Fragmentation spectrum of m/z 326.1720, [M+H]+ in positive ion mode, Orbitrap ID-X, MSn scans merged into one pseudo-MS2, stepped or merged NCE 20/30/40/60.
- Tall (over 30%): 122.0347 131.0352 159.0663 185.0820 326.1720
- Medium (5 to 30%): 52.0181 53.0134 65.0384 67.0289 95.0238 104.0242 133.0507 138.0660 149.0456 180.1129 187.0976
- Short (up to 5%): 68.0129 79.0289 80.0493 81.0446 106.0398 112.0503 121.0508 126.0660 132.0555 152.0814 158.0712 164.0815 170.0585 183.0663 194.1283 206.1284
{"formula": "C16H19N7O", "smiles": "Cn1nc(C2CCN(c3nccc(C#N)n3)CC2)n(C2CC2)c1=O"}
